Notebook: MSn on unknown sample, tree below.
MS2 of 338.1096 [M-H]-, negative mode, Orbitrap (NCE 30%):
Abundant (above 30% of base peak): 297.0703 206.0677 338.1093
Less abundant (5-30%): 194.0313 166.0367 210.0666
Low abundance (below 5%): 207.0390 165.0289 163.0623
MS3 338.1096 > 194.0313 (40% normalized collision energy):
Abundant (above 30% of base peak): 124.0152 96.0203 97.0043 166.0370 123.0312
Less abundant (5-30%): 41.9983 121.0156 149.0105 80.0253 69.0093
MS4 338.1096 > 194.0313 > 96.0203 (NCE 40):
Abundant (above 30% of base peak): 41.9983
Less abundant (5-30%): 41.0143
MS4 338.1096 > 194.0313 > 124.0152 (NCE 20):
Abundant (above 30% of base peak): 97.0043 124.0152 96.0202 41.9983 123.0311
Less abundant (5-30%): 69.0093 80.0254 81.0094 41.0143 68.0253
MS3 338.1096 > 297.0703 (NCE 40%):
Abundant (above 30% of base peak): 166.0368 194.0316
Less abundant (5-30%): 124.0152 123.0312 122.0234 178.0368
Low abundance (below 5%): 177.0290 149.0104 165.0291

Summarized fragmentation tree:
C13H16N5O6- -(C7H12O3)-> C6H4N5O3-
C13H16N5O6- -(C3H5)-> C10H11N5O6-
1. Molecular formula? C13H17N5O6
2. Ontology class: Nucleosides, nucleotides, and analogues / Purine nucleosides
3. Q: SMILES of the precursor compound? C=CCn1c(=O)n(C2OC(CO)C(O)C2O)c2[nH]c(N)nc(=O)c21
